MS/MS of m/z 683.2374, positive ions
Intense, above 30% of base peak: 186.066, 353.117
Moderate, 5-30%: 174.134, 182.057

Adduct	[2M+Na]+
Formula	C17H19ClN4O
Groups	urea; benzene ring; pyrazole; aryl chloride
Smiles	Cn1nc(NC(=O)N2CCc3c(Cl)cccc3C2)cc1C1CC1
Instrument	Bruker timsTOF Pro 2
Collision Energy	60 eV
Ccs	267.6
